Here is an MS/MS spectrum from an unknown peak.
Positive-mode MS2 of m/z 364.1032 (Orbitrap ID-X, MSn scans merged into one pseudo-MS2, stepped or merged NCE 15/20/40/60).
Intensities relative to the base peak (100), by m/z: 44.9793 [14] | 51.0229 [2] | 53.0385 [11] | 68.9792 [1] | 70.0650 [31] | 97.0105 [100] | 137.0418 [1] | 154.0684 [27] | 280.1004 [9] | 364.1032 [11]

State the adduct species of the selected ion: [M+H]+. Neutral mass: 363.0963. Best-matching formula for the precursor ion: C18H22NO3S2+. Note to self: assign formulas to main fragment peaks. 280.1004 C14H18NO3S+; 154.0684 C8H12NS+; 97.0105 C5H5S+; 70.0650 C4H8N+; 53.0385 C4H5+. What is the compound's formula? C18H21NO3S2. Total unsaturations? 9. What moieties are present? amide, sulfone, benzene ring, thiophene. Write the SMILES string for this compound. CS(=O)(=O)c1ccc(CCC(=O)N(Cc2ccsc2)C2CC2)cc1.
